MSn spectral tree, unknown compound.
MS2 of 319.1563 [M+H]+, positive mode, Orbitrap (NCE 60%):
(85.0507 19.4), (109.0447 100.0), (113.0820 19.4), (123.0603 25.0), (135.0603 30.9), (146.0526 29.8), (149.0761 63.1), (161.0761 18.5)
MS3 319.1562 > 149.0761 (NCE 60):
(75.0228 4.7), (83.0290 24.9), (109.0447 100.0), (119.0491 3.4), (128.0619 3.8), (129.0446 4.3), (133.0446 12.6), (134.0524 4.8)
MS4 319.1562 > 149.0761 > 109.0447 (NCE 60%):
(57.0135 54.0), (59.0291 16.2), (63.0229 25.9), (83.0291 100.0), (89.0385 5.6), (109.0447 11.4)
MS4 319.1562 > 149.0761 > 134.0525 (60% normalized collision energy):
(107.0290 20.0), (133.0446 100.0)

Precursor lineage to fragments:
C16H20FN4O2+ -(C6H10N4O2)-> C10H10F+ -(C3H4)-> C7H6F+
C16H20FN4O2+ -(C6H10N4O2)-> C10H10F+ -(CH3)-> C9H7F+
Question: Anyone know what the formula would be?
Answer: C16H19FN4O2
Question: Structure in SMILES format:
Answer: CCn1cnnc1NC(=O)C1(c2cccc(F)c2)CCOCC1
